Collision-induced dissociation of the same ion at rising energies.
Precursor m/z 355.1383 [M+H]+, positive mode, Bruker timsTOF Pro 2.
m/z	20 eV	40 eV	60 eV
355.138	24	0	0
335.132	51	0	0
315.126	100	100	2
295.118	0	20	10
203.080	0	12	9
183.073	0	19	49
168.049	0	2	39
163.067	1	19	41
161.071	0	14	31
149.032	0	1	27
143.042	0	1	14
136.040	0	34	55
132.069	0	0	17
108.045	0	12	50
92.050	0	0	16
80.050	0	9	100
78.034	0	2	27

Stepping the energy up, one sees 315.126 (C16H16FN4O2+) lose its lead to 80.050 (C5H6N+).
Formula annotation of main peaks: 335.132 C16H17F2N4O2+, 315.126 C16H16FN4O2+, 295.118 C16H15N4O2+, 203.080 C9H10F3N2+, 183.073 C9H9F2N2+, 168.049 C8H6F2N2+, 163.067 C9H8FN2+, 161.071 C9H9N2O+. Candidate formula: C16H17F3N4O2. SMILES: Cn1ccc(C(=O)NCC2CCc3nc(C(F)(F)F)cn3C2)cc1=O.
